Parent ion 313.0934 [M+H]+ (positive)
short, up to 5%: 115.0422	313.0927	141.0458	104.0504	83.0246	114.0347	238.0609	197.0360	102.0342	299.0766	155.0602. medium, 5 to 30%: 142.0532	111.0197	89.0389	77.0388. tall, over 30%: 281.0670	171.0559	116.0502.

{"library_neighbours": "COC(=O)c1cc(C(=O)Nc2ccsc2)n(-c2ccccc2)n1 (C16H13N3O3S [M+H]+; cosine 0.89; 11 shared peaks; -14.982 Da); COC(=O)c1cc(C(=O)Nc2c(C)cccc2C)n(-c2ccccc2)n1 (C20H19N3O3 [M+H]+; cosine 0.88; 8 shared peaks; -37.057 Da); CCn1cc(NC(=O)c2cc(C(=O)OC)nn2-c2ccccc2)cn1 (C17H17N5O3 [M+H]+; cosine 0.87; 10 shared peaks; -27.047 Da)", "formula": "C15H12N4O4", "neutral_losses": "CH4O (methanol) to 281.0670", "rdbe": "12", "groups": "ester; amide; methoxy; benzene ring; pyrazole", "name": "methyl 5-[(1,2-oxazol-3-yl)carbamoyl]-1-phenyl-1H-pyrazole-3-carboxylate", "smiles": "COC(=O)c1cc(C(=O)Nc2ccon2)n(-c2ccccc2)n1", "instrument": "Bruker timsTOF Pro 2", "collision_energy": "stepped 20/40/60 eV", "ccs": "168.7"}
